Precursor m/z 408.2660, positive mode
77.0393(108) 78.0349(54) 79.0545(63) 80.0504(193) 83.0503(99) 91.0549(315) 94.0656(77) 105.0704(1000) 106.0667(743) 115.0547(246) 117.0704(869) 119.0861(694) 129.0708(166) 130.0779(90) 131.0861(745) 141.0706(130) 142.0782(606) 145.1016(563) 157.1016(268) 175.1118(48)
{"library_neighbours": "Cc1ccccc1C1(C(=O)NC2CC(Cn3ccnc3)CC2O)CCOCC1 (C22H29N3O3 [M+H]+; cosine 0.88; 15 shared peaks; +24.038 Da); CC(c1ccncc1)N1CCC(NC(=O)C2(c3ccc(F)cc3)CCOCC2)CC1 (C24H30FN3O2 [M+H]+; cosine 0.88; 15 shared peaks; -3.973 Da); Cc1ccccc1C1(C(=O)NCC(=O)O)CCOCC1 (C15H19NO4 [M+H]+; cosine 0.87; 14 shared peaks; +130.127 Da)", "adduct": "[M+H]+", "formula": "C25H33N3O2", "rdbe": "11", "groups": "amide; tertiary amine; benzene ring; pyridine; piperidine", "smiles": "O1CCC(C(=O)NC2CCN(C(C)c3ccncc3)CC2)(c2ccccc2C)CC1", "instrument": "Bruker timsTOF Pro 2", "collision_energy": "60 eV", "ccs": "201.2"}
